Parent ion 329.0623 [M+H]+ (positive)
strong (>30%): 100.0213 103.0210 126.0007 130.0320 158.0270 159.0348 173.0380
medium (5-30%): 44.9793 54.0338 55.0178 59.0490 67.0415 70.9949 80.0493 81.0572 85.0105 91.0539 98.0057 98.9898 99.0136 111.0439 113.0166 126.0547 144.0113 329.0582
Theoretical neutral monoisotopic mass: 328.0551. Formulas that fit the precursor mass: C13H16N2O4S2 (-0.4 ppm), C12H12N2O9 (+2.3 ppm), C13H14ClFN4OS (-3.2 ppm), C18H14Cl2N2 (+4.9 ppm); 47 CHNOPSFCl formulas within 5 ppm. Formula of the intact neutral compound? C13H16N2O4S2. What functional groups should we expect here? ester; methoxy; sulfonamide; thioether; benzene ring. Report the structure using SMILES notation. COC(=O)C1CC(=NNS(=O)(=O)c2ccc(C)cc2)CS1. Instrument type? Orbitrap ID-X, MSn scans merged into one pseudo-MS2. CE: NCE 15/20/40/60 merged.
